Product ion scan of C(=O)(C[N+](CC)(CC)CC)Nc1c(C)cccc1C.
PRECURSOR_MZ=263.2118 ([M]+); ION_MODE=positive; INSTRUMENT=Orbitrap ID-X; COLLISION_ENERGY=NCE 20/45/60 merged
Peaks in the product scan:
intense: 86.0962 [C5H12N+] / 263.2120 [C16H27N2O+]
moderate: 58.0650
faint: 134.0964 [C9H12N+]
